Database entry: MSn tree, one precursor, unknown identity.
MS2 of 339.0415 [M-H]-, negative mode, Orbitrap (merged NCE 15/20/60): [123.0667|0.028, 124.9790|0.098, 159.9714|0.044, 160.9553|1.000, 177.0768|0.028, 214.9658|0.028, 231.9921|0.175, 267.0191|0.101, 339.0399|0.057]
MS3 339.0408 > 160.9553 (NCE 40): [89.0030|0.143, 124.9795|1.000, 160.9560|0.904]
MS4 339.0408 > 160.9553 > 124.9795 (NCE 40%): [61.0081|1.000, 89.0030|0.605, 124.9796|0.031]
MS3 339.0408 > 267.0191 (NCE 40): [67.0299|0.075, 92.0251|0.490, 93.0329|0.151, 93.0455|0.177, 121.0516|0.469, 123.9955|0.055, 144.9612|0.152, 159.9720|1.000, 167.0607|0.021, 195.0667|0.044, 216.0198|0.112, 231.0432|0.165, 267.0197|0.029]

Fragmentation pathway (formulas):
C14H13Cl2N4O2- -(C3H4O2)-> C11H9Cl2N4-
FORMULA: C14H14Cl2N4O2
SMILES: CC(Oc1cc(Cl)ccc1Cl)C(=O)NN=Cc1ccnn1C
NAME: 2-(2,5-dichlorophenoxy)-N'-[(E)-(1-methyl-1H-pyrazol-5-yl)methylidene]propanehydrazide
